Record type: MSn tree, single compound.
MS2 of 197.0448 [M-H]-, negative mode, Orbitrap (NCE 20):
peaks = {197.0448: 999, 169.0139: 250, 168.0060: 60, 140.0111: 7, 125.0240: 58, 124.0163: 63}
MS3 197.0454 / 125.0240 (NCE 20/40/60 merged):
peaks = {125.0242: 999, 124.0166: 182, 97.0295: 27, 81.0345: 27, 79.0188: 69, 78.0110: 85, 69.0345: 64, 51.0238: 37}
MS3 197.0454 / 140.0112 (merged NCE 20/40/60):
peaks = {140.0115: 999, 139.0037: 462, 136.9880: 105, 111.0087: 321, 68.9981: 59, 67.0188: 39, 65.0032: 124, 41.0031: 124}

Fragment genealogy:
C9H9O5-, minus C3H4O2 gives C6H5O3-
C9H9O5-, minus C3H5O gives C6H4O4-
FORMULA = C9H10O5
CLASS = Benzenoids > Benzene and substituted derivatives > Benzoic acids and derivatives
SMILES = CCOC(=O)c1cc(O)c(O)c(O)c1
NAME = Ethyl gallate
